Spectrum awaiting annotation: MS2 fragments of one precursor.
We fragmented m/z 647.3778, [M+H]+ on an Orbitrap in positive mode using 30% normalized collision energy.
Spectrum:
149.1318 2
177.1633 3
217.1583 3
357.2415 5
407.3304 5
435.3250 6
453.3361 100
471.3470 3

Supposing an [M+H]+ ion, M works out to 647.3778 - 1.0073 = 646.3705 Da.
How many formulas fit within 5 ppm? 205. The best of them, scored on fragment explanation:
C35H49F3N4O4 -0.1 ppm, 100%
C33H46N10O4 +0.3 ppm, 100%
C37H55FO6S +0.3 ppm, 100%
C36H54O10 -1.8 ppm, 100%
Tied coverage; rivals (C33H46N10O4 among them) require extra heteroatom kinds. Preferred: C36H54O10, -1.8 ppm, RDBE 10.
Main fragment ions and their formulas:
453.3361 C30H45O3+, loss of C6H10O7
435.3250 C30H43O2+, loss of C6H12O8
407.3304 C29H43O+, loss of C7H12O9
357.2415 C23H33O3+, loss of C13H22O7
Cleaved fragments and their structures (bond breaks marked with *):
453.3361 *C1CCC2(C)C(CCC3(C)C2C(=O)C=C2C4CC(C)(C(=O)O)CCC4(C)CCC23C)C1(C)C
435.3250 *C(=O)C1(C)CCC2(C)CCC3(C)C(=CC(=O)C4C5(C)CCC(*)C(C)(C)C5CCC43C)C2C1
407.3304 *C1CCC2(C)C(CCC3(C)C2C(=O)C=C2C4CC(*)(C)CCC4(C)CCC23C)C1(C)C
Compound: Monoglucuronylglycyrrhetinic acid. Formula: C36H54O10. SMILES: CC1(C(=O)O)CCC2(C)CCC3(C)C(=CC(=O)C4C5(C)CCC(OC6OC(C(=O)O)C(O)C(O)C6O)C(C)(C)C5CCC43C)C2C1.
Isomers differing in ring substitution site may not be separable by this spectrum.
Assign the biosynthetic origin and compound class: Terpenoids; Triterpenoids
